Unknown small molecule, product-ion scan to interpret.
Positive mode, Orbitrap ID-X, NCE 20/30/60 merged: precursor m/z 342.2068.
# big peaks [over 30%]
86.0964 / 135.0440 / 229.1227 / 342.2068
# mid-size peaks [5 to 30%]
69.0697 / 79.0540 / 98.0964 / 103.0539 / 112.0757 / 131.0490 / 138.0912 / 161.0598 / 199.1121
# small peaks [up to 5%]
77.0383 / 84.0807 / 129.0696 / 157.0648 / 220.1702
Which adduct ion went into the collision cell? [M+H]+. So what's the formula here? C21H27NO3. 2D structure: O=C(C=CCCCCC=Cc1ccc2c(c1)OCO2)N1CCCCC1. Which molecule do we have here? Pipernonaline.
